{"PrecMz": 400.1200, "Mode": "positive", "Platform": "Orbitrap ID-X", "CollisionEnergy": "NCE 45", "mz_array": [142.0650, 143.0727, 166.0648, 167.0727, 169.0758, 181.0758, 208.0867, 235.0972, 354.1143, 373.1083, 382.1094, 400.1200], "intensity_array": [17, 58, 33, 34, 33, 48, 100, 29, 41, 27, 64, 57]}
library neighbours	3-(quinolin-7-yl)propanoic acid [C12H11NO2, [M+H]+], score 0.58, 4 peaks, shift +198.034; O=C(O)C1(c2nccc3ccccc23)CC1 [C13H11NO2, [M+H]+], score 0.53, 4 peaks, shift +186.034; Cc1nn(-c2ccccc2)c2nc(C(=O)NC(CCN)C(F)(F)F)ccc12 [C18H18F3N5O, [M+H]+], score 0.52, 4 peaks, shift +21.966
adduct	[M+H]+
candidate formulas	C22H14FN5O2 (-1.1 ppm), C16H22ClN5O3S (-1.2 ppm), C13H16F2N9O2P (-1.4 ppm), C16H25Cl2F2N3S (+3.2 ppm); 78 CHNOPSFCl formulas within 5 ppm
formula	C22H14FN5O2
groups	carboxylic acid; benzene ring; pyridine; imidazole; aryl fluoride
smiles	c1nc2ncc(Cc3ccc4ncccc4c3)n2nc1-c1ccc(C(=O)O)c(F)c1
